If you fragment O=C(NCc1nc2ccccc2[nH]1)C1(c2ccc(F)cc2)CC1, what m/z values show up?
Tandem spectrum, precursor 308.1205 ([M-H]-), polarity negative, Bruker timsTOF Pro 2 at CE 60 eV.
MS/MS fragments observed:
30-100%: m/z 117.0462 [C7H5N2-]
5-30%: m/z 130.0537 [C8H6N2-]; 133.0439 [C9H6F-]; 146.0714 [C8H8N3-]
Ion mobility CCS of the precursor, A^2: 175.9
